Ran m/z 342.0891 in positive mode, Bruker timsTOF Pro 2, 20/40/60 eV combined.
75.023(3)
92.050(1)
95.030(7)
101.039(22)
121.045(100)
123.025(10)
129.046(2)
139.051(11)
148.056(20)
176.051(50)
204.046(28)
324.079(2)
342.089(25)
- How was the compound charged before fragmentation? [M+H]+
- Exact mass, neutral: 341.0812
- Formulas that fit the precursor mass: C12H15F4N3O2S (-0.8 ppm), C17H12FN3O4 (+1.9 ppm), C15H14F3N3OS (+2.5 ppm), C9H16F5N3O3S (-4.2 ppm), C10H17F2N5O2S2 (+7.8 ppm); 89 CHNOPSFCl formulas within 10 ppm
- Predicted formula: C17H12FN3O4
- Product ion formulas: 204.046 C11H7FNO2+; 176.051 C10H7FNO+; 148.056 C9H7FN+
- Enter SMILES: O=C(Cc1coc(-c2ccc(F)cc2)n1)Nc1ccc([N+](=O)[O-])cc1
